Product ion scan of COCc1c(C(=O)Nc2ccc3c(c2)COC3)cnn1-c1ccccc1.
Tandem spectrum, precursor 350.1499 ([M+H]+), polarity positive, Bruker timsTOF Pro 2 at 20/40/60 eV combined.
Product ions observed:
mass: [77.0395,128.0496,146.0603,155.0611,174.0561,183.0557,233.1048,242.0846,243.0900,259.1117,260.1196,270.1029,286.0976,288.1141,318.1243,350.1513]
intensity: [8,19,9,16,5,56,4,5,7,6,5,4,4,100,39,5]
ion: ["C6H5+","C9H6N+","C9H8NO+","C10H7N2+",null,"C11H7N2O+",null,null,null,null,"C17H14N3+","C18H12N3+","C18H12N3O+","C18H14N3O+","C19H16N3O2+","C20H20N3O3+"]
Collision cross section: 274.4
